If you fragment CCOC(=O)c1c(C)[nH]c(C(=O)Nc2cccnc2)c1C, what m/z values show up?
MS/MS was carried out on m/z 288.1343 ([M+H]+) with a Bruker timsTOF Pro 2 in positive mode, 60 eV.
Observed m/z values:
over 30%: [95.0607]
5 to 30%: [78.0341, 68.0497, 166.0502]
up to 5%: [120.0448, 121.0401, 92.0494, 148.0397, 80.0494]
CCS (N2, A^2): 175.5
